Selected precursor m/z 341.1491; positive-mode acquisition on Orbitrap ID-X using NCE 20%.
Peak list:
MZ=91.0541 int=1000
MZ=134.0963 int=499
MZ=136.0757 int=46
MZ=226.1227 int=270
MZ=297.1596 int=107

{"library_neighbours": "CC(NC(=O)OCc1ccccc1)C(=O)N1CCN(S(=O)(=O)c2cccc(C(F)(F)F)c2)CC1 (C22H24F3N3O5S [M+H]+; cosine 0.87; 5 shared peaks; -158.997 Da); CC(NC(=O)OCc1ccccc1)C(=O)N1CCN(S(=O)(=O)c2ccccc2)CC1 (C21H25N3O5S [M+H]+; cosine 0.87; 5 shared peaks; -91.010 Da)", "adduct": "[M+H]+", "formula": "C19H20N2O4", "fragments": "297.1596 C18H21N2O2+; 136.0757 C8H10NO+; 134.0963 C9H12N+; 91.0541 C7H7+", "smiles": "O=C(CNC(=O)C(C)NC(=O)OCc1ccccc1)c1ccccc1"}
